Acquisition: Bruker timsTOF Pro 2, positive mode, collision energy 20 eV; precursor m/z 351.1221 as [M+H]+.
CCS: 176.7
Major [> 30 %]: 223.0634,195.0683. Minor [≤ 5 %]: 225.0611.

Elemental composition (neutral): C16H19ClN4O3. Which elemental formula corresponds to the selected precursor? C16H20ClN4O3+. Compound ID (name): 3-(2-chlorophenyl)-4-{[3-(2-methoxyethyl)-1,2,4-oxadiazol-5-yl]methyl}piperazin-2-one. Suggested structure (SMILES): COCCc1noc(CN2CCNC(=O)C2c2ccccc2Cl)n1.
